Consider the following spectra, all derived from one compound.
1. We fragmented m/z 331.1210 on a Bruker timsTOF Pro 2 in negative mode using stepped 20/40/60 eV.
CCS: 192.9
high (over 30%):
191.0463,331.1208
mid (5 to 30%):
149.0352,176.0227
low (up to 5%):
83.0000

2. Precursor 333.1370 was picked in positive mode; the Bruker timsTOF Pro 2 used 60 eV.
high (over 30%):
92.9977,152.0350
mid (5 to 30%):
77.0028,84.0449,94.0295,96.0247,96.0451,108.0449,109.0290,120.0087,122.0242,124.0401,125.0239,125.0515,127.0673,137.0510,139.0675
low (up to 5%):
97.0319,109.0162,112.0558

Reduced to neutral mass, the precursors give 332.1283 from 331.1210 as [M-H]-, 332.1297 from 333.1370 as [M+H]+.
- Top-ranked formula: C16H17FN4O3
- Fragmentation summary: from the [M+H]+ precursor, 152.0350 C7H6NO3+; 139.0675 C7H8FN2+; 125.0515 C6H6FN2+; 109.0290 C6H5O2+; 92.9977 C5HO2+
- In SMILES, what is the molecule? COc1cc(=O)[nH]cc1C(=O)N1CCN(c2cncc(F)c2)CC1
- Best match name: 5-[4-(5-fluoropyridin-3-yl)piperazine-1-carbonyl]-4-methoxy-1,2-dihydropyridin-2-one
